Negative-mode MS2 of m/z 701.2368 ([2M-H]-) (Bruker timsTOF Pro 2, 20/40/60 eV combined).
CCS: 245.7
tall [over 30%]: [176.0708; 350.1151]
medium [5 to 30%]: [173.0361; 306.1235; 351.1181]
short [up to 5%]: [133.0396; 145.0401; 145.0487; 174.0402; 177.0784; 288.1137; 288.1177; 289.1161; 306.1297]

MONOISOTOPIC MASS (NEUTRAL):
351.1219
Suggest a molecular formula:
C19H17N3O4
What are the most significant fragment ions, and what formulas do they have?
350.1151 C19H16N3O4-, 306.1235 C18H16N3O2-, 176.0708 C10H10NO2-, 173.0361 C9H5N2O2-, 133.0396 C7H5N2O-
Sum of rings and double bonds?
13
Translate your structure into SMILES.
O=C(O)C1Cc2ccccc2CN1C(=O)Cn1c(=O)[nH]c2ccccc21
